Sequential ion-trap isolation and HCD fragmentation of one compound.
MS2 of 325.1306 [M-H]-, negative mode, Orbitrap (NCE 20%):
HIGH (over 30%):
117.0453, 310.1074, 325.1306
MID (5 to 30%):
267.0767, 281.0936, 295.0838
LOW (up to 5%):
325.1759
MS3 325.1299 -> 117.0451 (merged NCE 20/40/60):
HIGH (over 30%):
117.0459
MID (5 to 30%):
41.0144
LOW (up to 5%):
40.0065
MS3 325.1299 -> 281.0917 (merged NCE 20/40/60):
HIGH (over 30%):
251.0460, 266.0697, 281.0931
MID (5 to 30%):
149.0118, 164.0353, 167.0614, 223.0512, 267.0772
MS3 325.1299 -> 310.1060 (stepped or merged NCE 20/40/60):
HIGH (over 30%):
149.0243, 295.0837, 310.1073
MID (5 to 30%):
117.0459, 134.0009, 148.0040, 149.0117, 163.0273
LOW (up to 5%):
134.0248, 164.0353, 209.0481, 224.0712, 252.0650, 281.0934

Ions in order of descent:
C17H17N4O3- -(CH4N2)-> C16H13N2O3-
C17H17N4O3- -(CH3)-> C16H14N4O3-
formula	C17H18N4O3
smiles	COc1cc(-c2nnn(-c3ccccc3)c2N)cc(OC)c1OC
